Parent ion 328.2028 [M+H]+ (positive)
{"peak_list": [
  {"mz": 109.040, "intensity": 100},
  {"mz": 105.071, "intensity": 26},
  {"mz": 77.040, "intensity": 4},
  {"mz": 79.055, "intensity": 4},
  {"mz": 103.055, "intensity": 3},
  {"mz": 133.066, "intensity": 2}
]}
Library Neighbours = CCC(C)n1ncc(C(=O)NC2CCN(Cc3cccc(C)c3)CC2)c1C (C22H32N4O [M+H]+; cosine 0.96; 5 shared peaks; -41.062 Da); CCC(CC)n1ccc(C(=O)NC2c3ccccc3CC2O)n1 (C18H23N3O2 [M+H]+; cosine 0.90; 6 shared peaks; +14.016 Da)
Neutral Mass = 327.1947
Formula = C19H25N3O2
Precursor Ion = C19H26N3O2+
Fragments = 109.040 C5H5N2O+; 105.071 C8H9+; 103.055 C8H7+; 79.055 C6H7+; 77.040 C6H5+
Diagnostic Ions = 77.040 = phenyl
Smiles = CCC(CC)n1nc(C)cc1C(=O)NC1COc2ccc(C)cc21
Instrument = Bruker timsTOF Pro 2
Collision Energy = 60 eV
Ccs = 186.7
